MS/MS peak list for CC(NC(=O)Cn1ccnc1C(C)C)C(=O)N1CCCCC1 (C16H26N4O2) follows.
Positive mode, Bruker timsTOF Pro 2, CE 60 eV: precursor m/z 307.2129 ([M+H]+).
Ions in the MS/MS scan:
81.045	25
95.061	28
96.069	100
107.061	16
108.069	26
109.040	13
109.076	73
111.092	67
123.092	48
151.087	65
194.129	54
CCS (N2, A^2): 179.2
